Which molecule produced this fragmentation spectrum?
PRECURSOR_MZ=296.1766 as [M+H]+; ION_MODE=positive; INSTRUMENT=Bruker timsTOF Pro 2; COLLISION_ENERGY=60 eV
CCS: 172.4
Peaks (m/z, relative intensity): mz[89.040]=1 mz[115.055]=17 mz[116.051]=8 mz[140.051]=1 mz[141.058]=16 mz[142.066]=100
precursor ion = C18H22N3O+
fragments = 142.066 C10H8N+; 141.058 C10H7N+
formula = C18H21N3O
smiles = C=CC1CCN(C(=O)NCc2cccc3cccnc23)CC1
